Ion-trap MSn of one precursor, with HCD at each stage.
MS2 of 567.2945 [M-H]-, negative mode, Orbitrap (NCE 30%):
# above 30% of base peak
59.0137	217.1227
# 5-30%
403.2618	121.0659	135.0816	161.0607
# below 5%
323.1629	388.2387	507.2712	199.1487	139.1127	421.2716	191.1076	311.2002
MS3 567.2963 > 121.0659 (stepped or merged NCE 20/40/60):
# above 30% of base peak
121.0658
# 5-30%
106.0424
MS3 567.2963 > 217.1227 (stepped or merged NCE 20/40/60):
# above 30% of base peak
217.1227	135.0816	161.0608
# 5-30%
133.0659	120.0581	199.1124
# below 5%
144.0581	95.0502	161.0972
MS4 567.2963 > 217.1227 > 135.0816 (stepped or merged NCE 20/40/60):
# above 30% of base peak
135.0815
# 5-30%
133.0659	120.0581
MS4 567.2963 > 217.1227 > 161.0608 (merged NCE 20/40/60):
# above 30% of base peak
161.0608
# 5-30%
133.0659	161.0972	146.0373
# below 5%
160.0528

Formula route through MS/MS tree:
C33H43O8- -(C25H34O7)-> C8H9O-
C33H43O8- -(C19H26O6)-> C14H17O2- -(C5H6O)-> C9H11O-
C33H43O8- -(C19H26O6)-> C14H17O2- -(C4H8)-> C10H9O2-
1. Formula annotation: C33H44O8
2. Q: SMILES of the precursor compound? C1(=O)C=CC2(C)C(C1C)C(OC(C)=O)C(=O)C1(C)C2CCC2C(=C(CCC=C(C)C)C(=O)O)C(OC(C)=O)CC21C
3. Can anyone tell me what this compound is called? helvolic acid
